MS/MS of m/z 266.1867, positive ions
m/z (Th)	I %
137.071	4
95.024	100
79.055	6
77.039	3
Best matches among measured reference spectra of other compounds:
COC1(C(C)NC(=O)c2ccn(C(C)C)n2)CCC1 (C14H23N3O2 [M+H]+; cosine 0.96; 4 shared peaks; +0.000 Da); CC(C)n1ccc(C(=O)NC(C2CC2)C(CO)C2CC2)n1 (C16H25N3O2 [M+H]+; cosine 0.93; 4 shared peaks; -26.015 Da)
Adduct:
[M+H]+
Write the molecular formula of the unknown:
C14H23N3O2
Q: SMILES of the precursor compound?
COC1(CCNC(=O)c2ccn(C(C)C)n2)CCC1
Instrument:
Bruker timsTOF Pro 2
Energy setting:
60 eV
CCS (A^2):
165.0
